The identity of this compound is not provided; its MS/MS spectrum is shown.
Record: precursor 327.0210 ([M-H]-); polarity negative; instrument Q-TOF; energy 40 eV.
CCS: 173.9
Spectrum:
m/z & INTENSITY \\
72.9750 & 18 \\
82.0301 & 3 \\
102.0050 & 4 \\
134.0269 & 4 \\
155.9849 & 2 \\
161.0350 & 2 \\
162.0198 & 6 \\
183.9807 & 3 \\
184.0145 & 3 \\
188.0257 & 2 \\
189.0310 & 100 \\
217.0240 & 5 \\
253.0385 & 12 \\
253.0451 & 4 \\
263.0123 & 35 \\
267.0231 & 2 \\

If [M-H]- is correct, the neutral compound is 327.0210 + 1.0073 = 328.0283 Da.
111 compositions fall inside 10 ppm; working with C13H13ClN2O4S (-0.5 ppm; RDBE 8).
Peak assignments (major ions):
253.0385 C11H10ClN2O3-, loss of C2H2OS
217.0240 C10H5N2O4-, loss of C3H7ClS
189.0310 C9H5N2O3-, loss of C4H7ClOS
184.0145 C8H7ClNO2-, loss of C5H5NO2S
162.0198 C8H4NO3-, loss of C5H8ClNOS
72.9750 C2HOS-, loss of C11H11ClN2O3
Matched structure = N-(7-chloro-2,3-dihydro-1,4-benzodioxin-6-yl)-2-(4-oxo-1,3-thiazolidin-3-yl)acetamide, C13H13ClN2O4S, O=C(CN1CSCC1=O)Nc1cc2c(cc1Cl)OCCO2
